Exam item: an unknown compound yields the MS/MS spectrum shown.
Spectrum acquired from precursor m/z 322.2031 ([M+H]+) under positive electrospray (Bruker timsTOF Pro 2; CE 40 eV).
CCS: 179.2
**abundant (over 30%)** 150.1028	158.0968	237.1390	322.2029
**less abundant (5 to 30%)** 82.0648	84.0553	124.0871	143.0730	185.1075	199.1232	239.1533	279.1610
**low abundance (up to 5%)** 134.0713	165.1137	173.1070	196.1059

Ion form [M+H]+; neutral M computed as 322.2031 - 1.0073 = 321.1958.
Mass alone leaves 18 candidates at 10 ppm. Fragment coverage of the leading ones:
C19H23N5 +1.5 ppm, 94%
C16H24FN5O -2.1 ppm, 70%
C18H28ClN3 -4.2 ppm, 59%
C16H27N5S -9.0 ppm, 67%
Preferred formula C19H23N5 -- +1.5 ppm, RDBE 11, strongest fragment support.
Product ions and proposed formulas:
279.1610 C17H19N4+, loss of C2H5N
239.1533 C16H19N2+, loss of C3H5N3
237.1390 C16H17N2+, loss of C3H7N3
199.1232 C13H15N2+, loss of C6H9N3
185.1075 C12H13N2+, loss of C7H11N3
158.0968 C11H12N+, loss of C8H12N4
150.1028 C8H12N3+, loss of C11H12N2
143.0730 C10H9N+, loss of C9H15N4
124.0871 C6H10N3+, loss of C13H14N2
Cleavage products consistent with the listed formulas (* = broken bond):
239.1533 *C1CCN(c2c(C)c(C)nc3ccccc23)CC1
237.1390 *C1CCN(c2c(C)c(C)nc3ccccc23)CC1
158.0968 *c1c(C)c(C)nc2ccccc12
150.1028 *CCC(CC*)c1nncn1C
We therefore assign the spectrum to Cc1nc2ccccc2c(N2CCC(c3nncn3C)CC2)c1C, a compound of formula C19H23N5.
